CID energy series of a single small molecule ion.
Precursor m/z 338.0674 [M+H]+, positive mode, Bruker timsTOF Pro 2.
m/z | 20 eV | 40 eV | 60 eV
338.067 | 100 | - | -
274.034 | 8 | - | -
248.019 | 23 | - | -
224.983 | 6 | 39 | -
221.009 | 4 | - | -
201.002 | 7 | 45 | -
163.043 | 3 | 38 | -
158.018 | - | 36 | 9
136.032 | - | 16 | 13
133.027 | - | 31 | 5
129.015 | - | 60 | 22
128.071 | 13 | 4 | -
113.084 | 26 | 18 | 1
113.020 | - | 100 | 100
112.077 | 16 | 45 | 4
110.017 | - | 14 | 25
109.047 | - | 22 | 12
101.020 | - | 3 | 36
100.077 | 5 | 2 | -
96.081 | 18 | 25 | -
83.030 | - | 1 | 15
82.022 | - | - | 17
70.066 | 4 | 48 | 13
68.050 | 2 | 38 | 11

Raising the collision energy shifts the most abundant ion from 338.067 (C13H15F3NO4S+) to 113.020 (C6H3F2+).
{"fragments": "248.019 C9H8F2NO3S+, 224.983 C7H4F3O3S+, 113.084 C6H11NO+, 113.020 C6H3F2+, 112.077 C6H10NO+, 110.017 C6H3FO+, 96.081 C6H10N+, 83.030 C5H4F+", "formula": "C13H14F3NO4S", "smiles": "O=S(=O)(c1cc(F)ccc1OC(F)F)N1CCOCC12CC2", "name": "4-[2-(difluoromethoxy)-5-fluorobenzenesulfonyl]-7-oxa-4-azaspiro[2.5]octane"}
